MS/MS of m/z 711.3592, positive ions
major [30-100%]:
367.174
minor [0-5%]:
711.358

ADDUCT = [2M+Na]+
FORMULA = C18H24N4O3
FRAGMENTS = 367.174 C18H24N4NaO3+
INSTRUMENT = Bruker timsTOF Pro 2
COLLISION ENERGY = 20 eV
CCS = 262.4
